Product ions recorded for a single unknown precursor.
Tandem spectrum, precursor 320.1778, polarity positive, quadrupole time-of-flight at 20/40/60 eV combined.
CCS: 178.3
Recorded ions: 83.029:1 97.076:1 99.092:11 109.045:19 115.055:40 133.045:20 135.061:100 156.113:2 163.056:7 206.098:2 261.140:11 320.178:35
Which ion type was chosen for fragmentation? [M+H]+
Chemical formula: C17H22FN3O2
Proposed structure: C1CN(C(=O)C2(c3ccc(F)cc3)CC2)CCN1CC(=O)NC
